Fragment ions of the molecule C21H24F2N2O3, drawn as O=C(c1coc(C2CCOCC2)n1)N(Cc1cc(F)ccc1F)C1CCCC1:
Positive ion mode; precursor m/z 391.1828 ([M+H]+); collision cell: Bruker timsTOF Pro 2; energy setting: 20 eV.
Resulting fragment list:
391.1838   33% C21H25F2N2O3+
323.1207   100% C16H17F2N2O3+
280.1154   15%
263.1402   2% C14H19N2O3+
127.0364   14% C7H5F2+
Collision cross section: 195.8
